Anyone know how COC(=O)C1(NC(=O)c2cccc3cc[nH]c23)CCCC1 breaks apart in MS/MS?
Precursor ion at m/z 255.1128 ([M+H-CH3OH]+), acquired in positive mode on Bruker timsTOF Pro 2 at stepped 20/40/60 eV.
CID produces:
89.0387 15
116.0501 67 (C8H6N+)
144.0450 100 (C9H6NO+)
227.1163 5
